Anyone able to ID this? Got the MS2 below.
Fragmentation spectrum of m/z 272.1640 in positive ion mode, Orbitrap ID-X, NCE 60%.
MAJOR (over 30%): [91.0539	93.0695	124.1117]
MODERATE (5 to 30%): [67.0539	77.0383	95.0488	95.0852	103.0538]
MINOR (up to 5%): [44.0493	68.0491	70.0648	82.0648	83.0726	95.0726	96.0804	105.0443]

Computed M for [M+H]+: 272.1640 - 1.0073 = 271.1567
Accurate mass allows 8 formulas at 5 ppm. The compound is C17H21NO2 (-1.9 ppm, 8 rings plus double bonds).
Annotated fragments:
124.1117 C8H14N+, loss of C9H8O2
103.0538 C8H7+, loss of C9H15NO2
95.0852 C7H11+, loss of C10H11NO2
95.0488 C6H7O+, loss of C11H15NO
93.0695 C7H9+, loss of C10H13NO2
91.0539 C7H7+, loss of C10H15NO2
83.0726 C5H9N+, loss of C12H13O2
77.0383 C6H5+, loss of C11H17NO2; phenyl
67.0539 C5H7+, loss of C12H15NO2
Cleaved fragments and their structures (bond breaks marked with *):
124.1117 *C1CC2CCC(C1)N2C
103.0538 *C(=C)c1ccccc1
83.0726 *C1CCC(*)N1C
77.0383 *c1ccccc1
Predicted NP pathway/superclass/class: Alkaloids > Ornithine alkaloids
Annotated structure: Atropamine (Apoatropin) (C17H21NO2), C(=C)(C(=O)OC1CC2CCC(C1)N2C)c1ccccc1
